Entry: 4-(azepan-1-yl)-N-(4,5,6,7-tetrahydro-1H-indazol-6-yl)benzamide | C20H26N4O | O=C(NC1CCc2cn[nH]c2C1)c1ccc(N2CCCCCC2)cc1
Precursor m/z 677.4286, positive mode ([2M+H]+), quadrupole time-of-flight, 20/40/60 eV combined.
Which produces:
121.077 15 C7H9N2+
176.144 7 C12H18N+
202.123 11 C13H16NO+
219.150 24 C13H19N2O+
339.218 100 C20H27N4O+
